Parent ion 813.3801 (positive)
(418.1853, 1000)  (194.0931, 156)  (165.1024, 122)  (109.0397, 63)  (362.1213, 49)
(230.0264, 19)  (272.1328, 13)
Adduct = [2M+Na]+
Formula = C21H25N5O3
Fragments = 418.1853 C21H25N5NaO3+, 194.0931 C9H12N3O2+, 165.1024 C9H13N2O+, 109.0397 C5H5N2O+
Smiles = c1(C)cc(C(=O)N2CCOCC2c2noc(-c3ccccc3)n2)nn1C(C)(C)C
Instrument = Bruker timsTOF Pro 2
Collision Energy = 60 eV
Ccs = 285.4
